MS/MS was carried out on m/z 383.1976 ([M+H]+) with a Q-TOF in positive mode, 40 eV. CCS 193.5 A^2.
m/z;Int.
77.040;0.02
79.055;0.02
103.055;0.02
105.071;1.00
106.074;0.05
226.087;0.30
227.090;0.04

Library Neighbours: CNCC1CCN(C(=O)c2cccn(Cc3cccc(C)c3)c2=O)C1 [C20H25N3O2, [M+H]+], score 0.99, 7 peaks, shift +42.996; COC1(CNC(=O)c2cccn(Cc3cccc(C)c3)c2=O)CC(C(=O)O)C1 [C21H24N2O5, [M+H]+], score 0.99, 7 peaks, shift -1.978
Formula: C22H26N2O4
Precursor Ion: C22H27N2O4+
Diagnostic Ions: 77.040 = phenyl
Smiles: Cc1cccc(Cn2cccc(C(=O)N3CCCC(CCC(=O)O)C3)c2=O)c1
